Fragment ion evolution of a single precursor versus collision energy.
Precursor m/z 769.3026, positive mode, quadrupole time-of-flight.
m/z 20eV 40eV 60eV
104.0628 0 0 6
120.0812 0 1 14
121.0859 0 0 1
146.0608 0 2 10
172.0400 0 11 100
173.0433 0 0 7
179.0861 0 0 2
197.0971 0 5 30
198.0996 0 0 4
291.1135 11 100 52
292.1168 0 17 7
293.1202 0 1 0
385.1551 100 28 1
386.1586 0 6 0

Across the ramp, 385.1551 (C24H21N2O3+) is the base peak at the low end and 172.0400 (C10H6NO2+) at the high end.
Q: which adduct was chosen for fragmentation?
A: [2M+H]+
Q: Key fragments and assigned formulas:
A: 385.1551 C24H21N2O3+, 291.1135 C18H15N2O2+, 197.0971 C14H13O+, 172.0400 C10H6NO2+, 146.0608 C9H8NO+, 120.0812 C8H10N+
Q: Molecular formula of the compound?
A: C24H20N2O3
Q: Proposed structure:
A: O=C(NCc1ccc(COc2ccccc2)cc1)c1c[nH]c(=O)c2ccccc12
